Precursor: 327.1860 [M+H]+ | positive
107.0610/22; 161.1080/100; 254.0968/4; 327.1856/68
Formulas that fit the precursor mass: C14H31ClN2O2S (-2.3 ppm), C15H32ClO3P (+3.0 ppm), C15H26N4O2S (+3.3 ppm), C12H30N4O2S2 (-7.0 ppm), C14H30O6S (+7.4 ppm); 29 CHNOPSFCl formulas within 10 ppm. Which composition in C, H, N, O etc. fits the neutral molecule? C15H26N4O2S. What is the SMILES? CC(C)N(C)S(=O)(=O)N(C)C1CCN(c2ccccn2)CC1. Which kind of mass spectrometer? Bruker timsTOF Pro 2. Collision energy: 20 eV. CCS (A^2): 172.2.
